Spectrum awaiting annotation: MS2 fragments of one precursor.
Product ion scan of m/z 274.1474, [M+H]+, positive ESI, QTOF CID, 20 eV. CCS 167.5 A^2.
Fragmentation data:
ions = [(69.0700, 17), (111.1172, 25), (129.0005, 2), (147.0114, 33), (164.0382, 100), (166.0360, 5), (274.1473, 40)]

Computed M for [M+H]+: 274.1474 - 1.0073 = 273.1401
Accurate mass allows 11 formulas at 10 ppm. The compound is C13H23NO3S (+0.9 ppm, 3 rings plus double bonds).
Fragment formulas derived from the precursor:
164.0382 C5H10NO3S+, loss of C8H14
147.0114 C5H7O3S+, loss of C8H17N
111.1172 C8H15+, loss of C5H9NO3S
69.0700 C5H9+, loss of C8H15NO3S
Proposed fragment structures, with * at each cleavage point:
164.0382 *NC(=O)C1CCS(=O)(=O)C1
147.0114 *C(=O)C1CCS(=O)(=O)C1
111.1172 *C1CCCCCCC1
The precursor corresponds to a C13H23NO3S species with structure O=C(NC1CCCCCCC1)C1CCS(=O)(=O)C1.
